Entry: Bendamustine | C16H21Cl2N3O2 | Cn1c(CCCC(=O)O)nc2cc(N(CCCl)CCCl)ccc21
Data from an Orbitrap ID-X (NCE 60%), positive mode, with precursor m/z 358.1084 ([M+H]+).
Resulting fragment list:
228.114:100[C13H14N3O+] 200.119:36[C12H14N3+] 236.095:33[C12H15ClN3+] 240.114:28[C14H14N3O+] 173.095:20 246.124:19[C13H16N3O2+] 285.080:17 304.122:17[C16H19ClN3O+]
